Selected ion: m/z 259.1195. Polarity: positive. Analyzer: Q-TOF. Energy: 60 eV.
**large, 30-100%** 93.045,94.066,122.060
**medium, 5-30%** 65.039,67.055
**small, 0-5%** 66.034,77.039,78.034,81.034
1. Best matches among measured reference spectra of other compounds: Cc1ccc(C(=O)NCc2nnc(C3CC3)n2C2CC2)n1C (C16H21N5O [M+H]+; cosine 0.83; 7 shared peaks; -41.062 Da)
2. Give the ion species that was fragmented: [M+H]+
3. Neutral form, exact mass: 258.1117
4. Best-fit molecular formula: C13H14N4O2
5. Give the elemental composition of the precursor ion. C13H15N4O2+
6. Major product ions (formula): 122.060 C7H8NO+; 94.066 C6H8N+; 93.045 C5H5N2+
7. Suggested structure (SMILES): Cc1cc(C(=O)Nc2cccc(C(N)=O)n2)c(C)[nH]1
8. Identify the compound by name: 6-(2,5-dimethyl-1H-pyrrole-3-amido)pyridine-2-carboxamide
